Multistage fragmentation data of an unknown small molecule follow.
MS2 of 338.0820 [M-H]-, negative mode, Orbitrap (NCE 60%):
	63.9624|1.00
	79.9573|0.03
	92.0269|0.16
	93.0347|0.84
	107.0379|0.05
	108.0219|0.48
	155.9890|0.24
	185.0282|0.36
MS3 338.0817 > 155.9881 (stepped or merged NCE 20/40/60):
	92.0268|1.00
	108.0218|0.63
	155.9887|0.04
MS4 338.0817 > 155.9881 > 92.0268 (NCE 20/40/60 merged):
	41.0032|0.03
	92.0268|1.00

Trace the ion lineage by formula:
C14H16N3O5S- -(C10H14O3)-> C4H2N3O2S-
formula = C14H17N3O5S
smiles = CCOc1ccc(S(=O)(=O)NC(C(=O)O)c2cnn(C)c2)cc1
